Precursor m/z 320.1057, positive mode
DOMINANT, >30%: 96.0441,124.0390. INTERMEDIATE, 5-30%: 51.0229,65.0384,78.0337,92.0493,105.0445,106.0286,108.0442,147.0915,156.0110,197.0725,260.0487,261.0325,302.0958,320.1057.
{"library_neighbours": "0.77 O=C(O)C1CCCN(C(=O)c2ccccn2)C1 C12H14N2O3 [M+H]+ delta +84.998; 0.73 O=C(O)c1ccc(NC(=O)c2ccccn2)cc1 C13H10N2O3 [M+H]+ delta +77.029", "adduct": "[M+H]+", "candidate_formulas": "C9H18N7O2PS (+1.2 ppm), C15H17N3O3S (-2.0 ppm), C7H19ClFN7O2S (-2.9 ppm), C7H16ClF2N7O3 (+4.1 ppm), C15H15ClFN5 (-4.9 ppm); 31 CHNOPSFCl formulas within 5 ppm", "formula": "C15H17N3O3S", "fragments": "302.0958 C15H16N3O2S+; 260.0487 C12H10N3O2S+; 156.0110 C6H6NO2S+; 108.0442 C6H6NO+; 106.0286 C6H4NO+; 105.0445 C6H5N2+; 92.0493 C6H6N+; 78.0337 C5H4N+", "name": "N-{4-[(isopropylamino)sulfonyl]phenyl}-2-pyridinecarboxamide", "smiles": "CC(C)NS(=O)(=O)c1ccc(NC(=O)c2ccccn2)cc1", "instrument": "Orbitrap ID-X, MSn scans merged into one pseudo-MS2", "collision_energy": "merged NCE 20/30/40/60"}
